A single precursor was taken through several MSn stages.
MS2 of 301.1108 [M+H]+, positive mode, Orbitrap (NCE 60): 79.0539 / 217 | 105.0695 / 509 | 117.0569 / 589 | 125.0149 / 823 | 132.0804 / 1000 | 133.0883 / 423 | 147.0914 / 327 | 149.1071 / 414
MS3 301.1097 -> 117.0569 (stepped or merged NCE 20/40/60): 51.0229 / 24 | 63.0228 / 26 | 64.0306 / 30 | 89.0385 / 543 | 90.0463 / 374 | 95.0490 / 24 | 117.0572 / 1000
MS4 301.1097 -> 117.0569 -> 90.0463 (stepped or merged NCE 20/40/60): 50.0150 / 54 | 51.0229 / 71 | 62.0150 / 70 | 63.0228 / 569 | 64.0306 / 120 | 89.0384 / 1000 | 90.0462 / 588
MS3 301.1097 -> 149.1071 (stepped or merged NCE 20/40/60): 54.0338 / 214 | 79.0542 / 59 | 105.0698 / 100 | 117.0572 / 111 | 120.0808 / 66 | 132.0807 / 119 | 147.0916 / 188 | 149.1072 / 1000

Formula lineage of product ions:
C17H18ClN2O+ -(C9H11ClNO)-> C8H7N+ -(CHN)-> C7H6+
C17H18ClN2O+ -(C8H5ClO)-> C9H13N2+
{"formula": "C17H17ClN2O", "smiles": "O=C(Cc1ccc(Cl)cc1)NCc1cncc(C2CC2)c1"}
